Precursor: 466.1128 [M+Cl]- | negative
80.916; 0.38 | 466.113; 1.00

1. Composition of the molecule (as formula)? C20H25N5O2S2
2. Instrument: Orbitrap ID-X
3. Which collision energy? stepped or merged NCE 15/20/60
